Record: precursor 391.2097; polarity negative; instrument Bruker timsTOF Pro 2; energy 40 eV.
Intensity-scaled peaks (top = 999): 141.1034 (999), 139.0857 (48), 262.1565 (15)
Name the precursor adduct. [M+HCOO]-. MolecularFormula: C17H26N6O2. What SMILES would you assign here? CC(=O)NC1CCCN(C(=O)NC2CCN(c3ncccn3)CC2)C1.
